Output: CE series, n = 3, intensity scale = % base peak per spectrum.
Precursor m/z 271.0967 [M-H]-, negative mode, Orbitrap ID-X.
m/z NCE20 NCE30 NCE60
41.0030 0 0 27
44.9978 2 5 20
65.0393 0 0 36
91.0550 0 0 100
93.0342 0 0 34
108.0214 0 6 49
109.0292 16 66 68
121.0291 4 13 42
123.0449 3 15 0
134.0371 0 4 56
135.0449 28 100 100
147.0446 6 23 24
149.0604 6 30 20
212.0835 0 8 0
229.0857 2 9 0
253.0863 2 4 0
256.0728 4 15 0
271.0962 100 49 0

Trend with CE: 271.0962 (C16H15O4-) dominant early, 91.0550 (C7H7-) dominant late.
Question: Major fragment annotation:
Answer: 256.0728 C15H12O4-, 149.0604 C9H9O2-, 147.0446 C9H7O2-, 135.0449 C8H7O2-, 134.0371 C8H6O2-, 123.0449 C7H7O2-, 121.0291 C7H5O2-, 109.0292 C6H5O2-
Question: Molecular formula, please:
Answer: C16H16O4
Question: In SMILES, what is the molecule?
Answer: COc1ccc(C2COc3cc(O)ccc3C2)c(O)c1
Question: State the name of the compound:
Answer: (-)-Vestitol
Question: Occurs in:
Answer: Glycyrrhiza uralensis, Wisteria brachybotrys and others
